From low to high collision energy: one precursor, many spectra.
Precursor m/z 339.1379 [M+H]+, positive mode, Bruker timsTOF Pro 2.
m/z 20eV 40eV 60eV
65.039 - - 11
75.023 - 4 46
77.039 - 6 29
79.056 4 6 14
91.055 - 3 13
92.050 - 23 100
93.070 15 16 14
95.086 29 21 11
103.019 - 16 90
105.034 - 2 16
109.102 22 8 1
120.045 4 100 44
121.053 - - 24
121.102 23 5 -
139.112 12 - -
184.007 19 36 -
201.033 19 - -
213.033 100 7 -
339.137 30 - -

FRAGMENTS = 201.033 C7H9N2O3S+; 184.007 C7H6NO3S+; 139.112 C9H15O+; 121.102 C9H13+; 121.053 C7H7NO+; 120.045 C7H6NO+; 109.102 C8H13+; 105.034 C7H5O+
FORMULA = C16H22N2O4S
SMILES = O=S(=O)(c1cccc(C(N)=O)c1)N1CCC2(CCOCC2)C1C
